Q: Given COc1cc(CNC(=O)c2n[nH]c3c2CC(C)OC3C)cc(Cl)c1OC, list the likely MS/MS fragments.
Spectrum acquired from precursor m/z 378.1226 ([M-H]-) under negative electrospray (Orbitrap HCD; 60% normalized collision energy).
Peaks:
m/z (Th)	abundance
54.034	26
107.061	80
168.993	100
170.000	36
184.016	81
